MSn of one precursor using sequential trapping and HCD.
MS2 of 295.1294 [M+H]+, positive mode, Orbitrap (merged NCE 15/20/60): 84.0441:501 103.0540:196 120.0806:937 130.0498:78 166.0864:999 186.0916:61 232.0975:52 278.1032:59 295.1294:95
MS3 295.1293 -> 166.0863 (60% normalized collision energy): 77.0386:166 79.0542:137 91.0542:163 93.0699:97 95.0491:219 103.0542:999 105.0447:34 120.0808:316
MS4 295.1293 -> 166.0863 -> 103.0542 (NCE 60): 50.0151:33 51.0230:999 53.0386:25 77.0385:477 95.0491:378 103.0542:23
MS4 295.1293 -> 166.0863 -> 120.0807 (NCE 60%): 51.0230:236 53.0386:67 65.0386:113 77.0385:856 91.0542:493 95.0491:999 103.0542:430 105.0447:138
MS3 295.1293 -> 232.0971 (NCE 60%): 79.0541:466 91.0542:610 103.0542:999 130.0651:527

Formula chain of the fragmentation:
C14H19N2O5+ -(C5H7NO3)-> C9H12NO2+ -(CH5NO2)-> C8H7+
C14H19N2O5+ -(C5H7NO3)-> C9H12NO2+ -(CH2O2)-> C8H10N+
C14H19N2O5+ -(CH5NO2)-> C13H14NO3+
Formula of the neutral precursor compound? C14H18N2O5
Biosynthetic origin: Amino acids and Peptides > Small peptides
What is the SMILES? NC(CCC(=O)NC(Cc1ccccc1)C(=O)O)C(=O)O
Annotated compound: H-gamma-glu-phe-oh
